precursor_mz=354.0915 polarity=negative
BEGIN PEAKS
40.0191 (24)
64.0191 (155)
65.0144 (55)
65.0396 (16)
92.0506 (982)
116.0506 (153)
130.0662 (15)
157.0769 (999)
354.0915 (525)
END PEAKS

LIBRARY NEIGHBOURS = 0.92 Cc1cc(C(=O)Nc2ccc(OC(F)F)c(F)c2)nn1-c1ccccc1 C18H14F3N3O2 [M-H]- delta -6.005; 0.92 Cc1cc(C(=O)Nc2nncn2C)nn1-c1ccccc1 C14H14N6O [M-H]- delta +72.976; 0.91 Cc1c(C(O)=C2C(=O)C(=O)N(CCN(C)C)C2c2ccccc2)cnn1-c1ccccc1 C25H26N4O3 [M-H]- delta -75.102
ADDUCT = [M-H]-
NEUTRAL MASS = 355.0991
CANDIDATE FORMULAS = C16H19F2N3S2 (-0.2 ppm), C9H21Cl2F2N5O3 (-0.5 ppm), C18H17N3O3S (-0.8 ppm); 46 CHNOPSFCl formulas within 5 ppm
FORMULA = C18H17N3O3S
PRECURSOR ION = C18H16N3O3S-
FRAGMENTS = 157.0769 C10H9N2-; 64.0191 C4H2N-
SMILES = Cc1ccc(S(=O)(=O)NC(=O)c2cc(C)n(-c3ccccc3)n2)cc1
INSTRUMENT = Orbitrap ID-X, MSn scans merged into one pseudo-MS2
COLLISION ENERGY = NCE 20/40/45/60 merged
